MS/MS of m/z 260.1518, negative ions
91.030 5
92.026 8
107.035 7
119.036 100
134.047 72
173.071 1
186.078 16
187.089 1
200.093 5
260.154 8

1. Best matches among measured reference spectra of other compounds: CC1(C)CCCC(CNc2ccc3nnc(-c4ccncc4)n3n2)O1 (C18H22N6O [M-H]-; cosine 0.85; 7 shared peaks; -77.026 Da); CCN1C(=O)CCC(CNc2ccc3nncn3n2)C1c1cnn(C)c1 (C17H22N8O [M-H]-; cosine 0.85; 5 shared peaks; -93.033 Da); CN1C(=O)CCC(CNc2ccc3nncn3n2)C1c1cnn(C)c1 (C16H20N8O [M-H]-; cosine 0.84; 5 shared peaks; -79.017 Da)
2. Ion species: [M-H]-
3. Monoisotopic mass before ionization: 261.1590
4. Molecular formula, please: C13H19N5O
5. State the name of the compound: N-[1-(oxan-2-yl)propyl]-[1,2,4]triazolo[4,3-b]pyridazin-6-amine
6. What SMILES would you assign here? CCC(Nc1ccc2nncn2n1)C1CCCCO1
7. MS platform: Bruker timsTOF Pro 2
8. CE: 40 eV
9. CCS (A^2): 165.3
